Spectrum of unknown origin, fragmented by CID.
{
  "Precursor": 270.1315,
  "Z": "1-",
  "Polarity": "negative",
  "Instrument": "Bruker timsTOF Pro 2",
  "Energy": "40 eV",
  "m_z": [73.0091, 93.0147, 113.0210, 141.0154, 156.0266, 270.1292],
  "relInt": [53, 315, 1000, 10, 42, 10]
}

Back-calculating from [M-H]-, 270.1315 + 1.0073 yields a neutral mass of 271.1388 Da.
How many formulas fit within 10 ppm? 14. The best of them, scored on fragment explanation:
C14H19F2NO2 +1.4 ppm, 100%
C9H17N7O3 -1.9 ppm, 78%
C8H21N3O7 +3.0 ppm, 74%
C17H18FNO +5.7 ppm, 30%
C9H22FN3O3S +8.1 ppm, 78%
m/z 93.0147 fits C14H19F2NO2 (as C6H2F-) and rules out C9H17N7O3.
C14H19F2NO2 is favoured by the fragmentation data (+1.4 ppm; RDBE 5).
Sub-formulas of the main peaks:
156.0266 C7H4F2NO-, loss of C7H14O
113.0210 C6H3F2-, loss of C8H15NO2
93.0147 C6H2F-, loss of C8H16FNO2
Fragment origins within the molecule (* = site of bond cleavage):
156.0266 *NC(=O)c1ccc(F)c(F)c1
113.0210 *c1ccc(F)c(F)c1
The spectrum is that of 3,4-difluoro-N-(1-hydroxy-4,4-dimethylpentan-3-yl)benzamide, C14H19F2NO2, SMILES O=C(NC(CCO)C(C)(C)C)c1ccc(F)c(F)c1.
